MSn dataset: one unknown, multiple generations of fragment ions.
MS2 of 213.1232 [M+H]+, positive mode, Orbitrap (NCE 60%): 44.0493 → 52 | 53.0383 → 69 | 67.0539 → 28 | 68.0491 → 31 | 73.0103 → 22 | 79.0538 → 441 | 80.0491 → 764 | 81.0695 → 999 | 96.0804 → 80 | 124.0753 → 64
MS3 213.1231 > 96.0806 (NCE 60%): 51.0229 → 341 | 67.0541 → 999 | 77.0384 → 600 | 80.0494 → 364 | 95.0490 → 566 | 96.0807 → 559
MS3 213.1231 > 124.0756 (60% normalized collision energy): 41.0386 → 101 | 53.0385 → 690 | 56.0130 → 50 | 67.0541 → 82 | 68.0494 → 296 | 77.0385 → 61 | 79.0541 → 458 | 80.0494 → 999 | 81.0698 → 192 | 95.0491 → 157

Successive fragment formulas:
C10H17N2O3+ -(C4H7NO3)-> C6H10N+
C10H17N2O3+ -(C3H7NO2)-> C7H10NO+
- Identify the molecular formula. C10H16N2O3
- Structure, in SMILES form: CC(NC(=O)N1CC2CCC1C2)C(=O)O
